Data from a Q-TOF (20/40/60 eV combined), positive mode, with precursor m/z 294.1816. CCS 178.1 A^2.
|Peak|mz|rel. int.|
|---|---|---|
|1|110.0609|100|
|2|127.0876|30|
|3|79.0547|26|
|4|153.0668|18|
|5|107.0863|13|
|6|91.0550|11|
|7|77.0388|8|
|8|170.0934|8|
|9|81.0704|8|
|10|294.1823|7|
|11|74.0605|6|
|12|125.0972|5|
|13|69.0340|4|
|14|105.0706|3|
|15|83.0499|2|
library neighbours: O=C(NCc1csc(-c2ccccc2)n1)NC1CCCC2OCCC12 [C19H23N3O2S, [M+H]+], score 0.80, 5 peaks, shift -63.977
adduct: [M+H]+
neutral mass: 293.1739
formula: C15H23N3O3
precursor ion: C15H24N3O3+
fragments: 127.0876 C6H11N2O+, 110.0609 C6H8NO+, 79.0547 C6H7+
smiles: Cc1nc(CNC(=O)NC2CCOC(C3CC3)C2)oc1C
